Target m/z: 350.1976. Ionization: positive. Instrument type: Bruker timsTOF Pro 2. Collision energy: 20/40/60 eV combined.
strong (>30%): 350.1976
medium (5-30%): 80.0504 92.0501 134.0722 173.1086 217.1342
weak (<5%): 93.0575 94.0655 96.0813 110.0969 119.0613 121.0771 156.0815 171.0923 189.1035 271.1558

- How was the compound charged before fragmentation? [M+H]+
- Give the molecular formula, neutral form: C20H23N5O
- Connectivity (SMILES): Cc1cccc(-c2noc(CC3CCN(Cc4ccccn4)CC3)n2)n1
